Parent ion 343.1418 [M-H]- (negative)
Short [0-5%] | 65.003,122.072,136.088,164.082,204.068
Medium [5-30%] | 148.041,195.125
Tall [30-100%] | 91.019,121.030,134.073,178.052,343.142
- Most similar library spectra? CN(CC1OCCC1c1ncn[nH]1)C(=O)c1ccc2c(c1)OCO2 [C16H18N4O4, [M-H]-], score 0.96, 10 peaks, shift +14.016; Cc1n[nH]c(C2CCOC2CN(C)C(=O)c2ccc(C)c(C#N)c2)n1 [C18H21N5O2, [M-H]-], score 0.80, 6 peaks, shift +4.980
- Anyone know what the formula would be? C17H20N4O4
- Can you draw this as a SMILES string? Cc1n[nH]c(C2CCOC2CN(C)C(=O)c2ccc3c(c2)OCO3)n1
- Instrument: Bruker timsTOF Pro 2
- Collision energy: 20/40/60 eV combined
- Collision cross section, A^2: 175.9
